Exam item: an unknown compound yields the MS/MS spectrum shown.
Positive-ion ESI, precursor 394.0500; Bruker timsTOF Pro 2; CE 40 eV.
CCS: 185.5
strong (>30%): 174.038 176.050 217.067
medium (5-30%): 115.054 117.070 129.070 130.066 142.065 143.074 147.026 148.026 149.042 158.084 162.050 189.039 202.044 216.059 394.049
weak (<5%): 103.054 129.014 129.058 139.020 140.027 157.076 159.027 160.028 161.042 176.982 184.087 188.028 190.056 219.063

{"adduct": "[M+H]+", "formula": "C17H13F2N3O2S2", "smiles": "O=S(=O)(Nc1nnc(C2(c3ccccc3)CC2)s1)c1c(F)cccc1F"}
